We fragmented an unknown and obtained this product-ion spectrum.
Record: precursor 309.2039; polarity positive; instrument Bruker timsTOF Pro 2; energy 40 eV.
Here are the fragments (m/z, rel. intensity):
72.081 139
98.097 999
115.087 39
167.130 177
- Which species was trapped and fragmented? [M+H]+
- m/z 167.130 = C8H15N4+
- Elemental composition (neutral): C14H24N6O2
- Rings/DBs: 6
- Inferred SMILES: CCCC(NC(N)=O)C(=O)N1CCC(Cn2cncn2)CC1
- Substance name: [(2R)-1-oxo-1-{4-[(1H-1,2,4-triazol-1-yl)methyl]piperidin-1-yl}pentan-2-yl]urea
